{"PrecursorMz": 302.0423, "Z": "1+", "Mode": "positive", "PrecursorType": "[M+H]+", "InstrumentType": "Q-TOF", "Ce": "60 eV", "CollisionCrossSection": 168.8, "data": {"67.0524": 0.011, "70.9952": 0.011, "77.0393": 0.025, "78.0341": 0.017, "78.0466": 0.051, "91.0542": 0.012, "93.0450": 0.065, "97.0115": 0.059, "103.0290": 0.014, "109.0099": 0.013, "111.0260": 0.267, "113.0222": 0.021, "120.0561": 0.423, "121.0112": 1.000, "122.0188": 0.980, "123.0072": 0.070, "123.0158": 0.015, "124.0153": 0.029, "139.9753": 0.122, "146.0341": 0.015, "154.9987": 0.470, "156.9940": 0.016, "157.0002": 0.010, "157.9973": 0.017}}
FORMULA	C14H11N3OS2
SMILES	N#Cc1cnccc1NC(=O)C1SCCc2sccc21
